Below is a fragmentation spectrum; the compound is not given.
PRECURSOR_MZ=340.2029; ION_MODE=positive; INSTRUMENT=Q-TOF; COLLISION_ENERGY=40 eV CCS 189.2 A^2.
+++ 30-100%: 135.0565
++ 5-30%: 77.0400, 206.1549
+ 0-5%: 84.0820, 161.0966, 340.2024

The [M+H]+ assignment implies a neutral mass of 340.2029 - 1.0073 = 339.1956 Da.
With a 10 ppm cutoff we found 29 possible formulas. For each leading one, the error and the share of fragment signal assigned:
C17H26FN3O3 -0.6 ppm, 100%
C13H25N9S +0.8 ppm, 100%
C20H25N3O2 +2.8 ppm, 100%
C15H26ClN7 +5.3 ppm, 100%
The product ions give C20H25N3O2 and C13H25N9S the same support; formula: C20H25N3O2 (+2.8 ppm, RDBE 10).
Diagnostic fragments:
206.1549 C13H20NO+, loss of C7H6N2O
135.0565 C7H7N2O+, loss of C13H19NO
84.0820 C5H10N+, loss of C15H16N2O2; tetrahydropyridinium (piperidine type)
77.0400 C6H5+, loss of C14H21N3O2; phenyl
Fragmentation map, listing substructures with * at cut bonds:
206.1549 *N1CCC(c2ccccc2OCC)CC1
135.0565 *C(=O)c1cc(C2CC2)[nH]n1
84.0820 *C1CCN(*)CC1
77.0400 *c1ccccc1*
Conclusion: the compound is CCOc1ccccc1C1CCN(C(=O)c2cc(C3CC3)[nH]n2)CC1, formula C20H25N3O2.
